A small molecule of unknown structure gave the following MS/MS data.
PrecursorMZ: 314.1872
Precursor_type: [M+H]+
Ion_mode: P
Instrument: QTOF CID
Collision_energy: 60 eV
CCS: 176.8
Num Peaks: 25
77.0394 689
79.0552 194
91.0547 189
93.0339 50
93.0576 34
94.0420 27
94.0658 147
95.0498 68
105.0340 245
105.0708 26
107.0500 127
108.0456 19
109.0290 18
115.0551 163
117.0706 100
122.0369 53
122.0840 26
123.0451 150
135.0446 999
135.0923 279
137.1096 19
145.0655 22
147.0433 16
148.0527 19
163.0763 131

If [M+H]+ is correct, the neutral compound is 314.1872 - 1.0073 = 313.1799 Da.
Within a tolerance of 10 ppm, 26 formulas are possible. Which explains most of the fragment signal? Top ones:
C15H24FN3O3 -0.8 ppm, 95%
C18H23N3O2 +2.9 ppm, 100%
C15H27N3O2S -7.9 ppm, 94%
C18H23N3O2 is favoured by the fragmentation data (+2.9 ppm; RDBE 9).
Annotated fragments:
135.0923 C8H11N2+, loss of C10H13NO2
135.0446 C8H7O2+, loss of C10H17N3
115.0551 C9H7+, loss of C9H17N3O2
105.0340 C7H5O+, loss of C11H19N3O
91.0547 C7H7+, loss of C11H17N3O2; benzyl/tropylium
79.0552 C6H7+, loss of C12H17N3O2
77.0394 C6H5+, loss of C12H19N3O2; phenyl
Each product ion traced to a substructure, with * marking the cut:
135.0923 *C(C)c1cnc(C)nc1C
Which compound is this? [(3,4-dihydro-2H-1,5-benzodioxepin-6-yl)methyl][1-(2,4-dimethylpyrimidin-5-yl)ethyl]amine, C18H23N3O2, SMILES Cc1ncc(C(C)NCc2cccc3c2OCCCO3)c(C)n1.
